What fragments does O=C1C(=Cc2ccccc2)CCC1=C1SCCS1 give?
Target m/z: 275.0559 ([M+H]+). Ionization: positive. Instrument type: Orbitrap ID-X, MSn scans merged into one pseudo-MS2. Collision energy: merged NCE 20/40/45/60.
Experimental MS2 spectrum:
# BIG PEAKS (>30%)
275.0556 [C15H15OS2+]	91.0542 [C7H7+]	184.0012 [C8H8OS2+]	215.0527 [C13H11OS+]
# MID-SIZE PEAKS (5-30%)
61.0106 [C2H5S+]	169.0141 [C8H9S2+]	65.0385 [C5H5+]	104.9828 [C3H5S2+]	123.9978 [C6H4OS+]	153.0699 [C12H9+]	127.9749 [C5H4S2+]	126.9671 [C5H3S2+]
